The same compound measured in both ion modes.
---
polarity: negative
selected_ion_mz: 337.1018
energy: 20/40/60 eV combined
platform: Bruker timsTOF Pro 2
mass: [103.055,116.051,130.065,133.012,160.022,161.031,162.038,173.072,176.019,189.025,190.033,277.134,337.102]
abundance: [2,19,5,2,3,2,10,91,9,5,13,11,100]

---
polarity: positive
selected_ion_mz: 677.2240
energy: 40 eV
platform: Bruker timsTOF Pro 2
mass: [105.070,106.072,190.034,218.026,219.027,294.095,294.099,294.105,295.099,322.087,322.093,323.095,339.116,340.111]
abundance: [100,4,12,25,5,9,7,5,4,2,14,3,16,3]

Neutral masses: 338.1091 from 337.1018 as [M-H]-, 338.1084 from 677.2240 as [2M+H]+.
Formula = C19H18N2O2S
Fragments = from the [2M+H]+ precursor, 339.116 C19H19N2O2S+; 190.034 C10H8NOS+; 105.070 C8H9+
Smiles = Cc1ccccc1CNC(=O)Cn1cc(-c2ccccc2)sc1=O
